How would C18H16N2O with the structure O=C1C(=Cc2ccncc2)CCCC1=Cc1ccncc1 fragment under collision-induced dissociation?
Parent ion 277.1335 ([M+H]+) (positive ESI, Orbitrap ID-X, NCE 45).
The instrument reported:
strong (>30%): 93.0571 247.1229 [C17H15N2+] 249.1386 [C17H17N2+] 277.1336 [C18H17N2O+]
medium (5-30%): 79.0414 [C5H5N+] 80.0492 [C5H6N+] 106.0649 [C7H8N+] 118.0649 [C8H8N+] 130.0650 [C9H8N+] 132.0806 [C9H10N+] 156.0806 [C11H10N+] 157.0884 [C11H11N+] 170.0964 [C12H12N+] 184.0756 [C12H10NO+] 185.0835 [C12H11NO+] 220.1119 221.1075 [C15H13N2+] 232.1122 [C17H14N+] 233.1079 [C16H13N2+] 234.1152 [C16H14N2+]
